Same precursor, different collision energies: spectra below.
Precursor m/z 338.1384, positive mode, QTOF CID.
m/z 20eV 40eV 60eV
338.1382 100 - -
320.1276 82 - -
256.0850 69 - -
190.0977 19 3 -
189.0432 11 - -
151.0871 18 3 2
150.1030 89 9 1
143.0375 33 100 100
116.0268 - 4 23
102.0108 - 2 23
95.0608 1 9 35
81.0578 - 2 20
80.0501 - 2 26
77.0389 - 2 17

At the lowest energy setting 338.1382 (C15H21ClN5O2+) is the base peak; at the highest, 143.0375 (C6H8ClN2+) is.
{"adduct": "[M+H]+", "fragments": "320.1276 C15H19ClN5O+; 256.0850 C11H15ClN3O2+; 190.0977 C10H12N3O+; 151.0871 C8H11N2O+; 150.1030 C8H12N3+; 143.0375 C6H8ClN2+; 95.0608 C5H7N2+; 81.0578 C5H7N+", "formula": "C15H20ClN5O2", "smiles": "Cc1nn(CC(=O)NC2CCOC2c2ccnn2C)c(C)c1Cl", "name": "2-(4-chloro-3,5-dimethyl-1H-pyrazol-1-yl)-N-[(2S,3S)-2-(1-methyl-1H-pyrazol-5-yl)oxolan-3-yl]acetamide"}
